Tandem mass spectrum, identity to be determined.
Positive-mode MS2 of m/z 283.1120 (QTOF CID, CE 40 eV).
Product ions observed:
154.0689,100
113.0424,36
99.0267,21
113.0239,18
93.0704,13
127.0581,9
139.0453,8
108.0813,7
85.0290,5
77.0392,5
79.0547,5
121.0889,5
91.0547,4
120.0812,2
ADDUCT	[M+H]+
FORMULA	C13H18N2O3S
SMILES	CC(C)(C)c1csc(CNC(=O)C2CC2C(=O)O)n1
